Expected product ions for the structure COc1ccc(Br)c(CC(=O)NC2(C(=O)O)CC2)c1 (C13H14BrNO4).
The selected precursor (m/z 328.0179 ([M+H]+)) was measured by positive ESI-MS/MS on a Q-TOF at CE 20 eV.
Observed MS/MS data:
<peaks>
102.0554, 41 = C4H8NO2+
158.0737, 2
198.9754, 100 = C8H8BrO+
282.0130, 53 = C12H13BrNO2+
310.0079, 31 = C13H13BrNO3+
</peaks>
CCS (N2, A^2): 161.0
